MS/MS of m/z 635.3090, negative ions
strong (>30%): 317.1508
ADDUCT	[2M-H]-
NEUTRAL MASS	318.1580
FORMULA	C17H22N2O4
INSTRUMENT	Bruker timsTOF Pro 2
COLLISION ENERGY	20 eV
CCS	244.1
